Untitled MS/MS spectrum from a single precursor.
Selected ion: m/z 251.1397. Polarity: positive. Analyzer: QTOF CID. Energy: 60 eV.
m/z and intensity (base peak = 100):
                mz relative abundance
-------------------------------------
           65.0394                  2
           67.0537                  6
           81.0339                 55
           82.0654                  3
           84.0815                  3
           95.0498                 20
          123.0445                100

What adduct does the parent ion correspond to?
[M+H]+
MONOISOTOPIC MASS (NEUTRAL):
250.1317
Deduce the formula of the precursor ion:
C13H19N2O3+
Fragmentation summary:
123.0445 C7H7O2+, 95.0498 C6H7O+, 81.0339 C5H5O+
m/z 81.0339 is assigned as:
C5H5O+
Neutral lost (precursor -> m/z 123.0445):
C6H12N2O
Class-specific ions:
84.0815 = tetrahydropyridinium (piperidine type)
Which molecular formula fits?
C13H18N2O3
How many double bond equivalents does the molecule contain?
6
Functional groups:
amide, piperidine, furan
Any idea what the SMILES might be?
C1(C(N)=O)CCN(C(=O)c2cc(C)oc2C)CC1
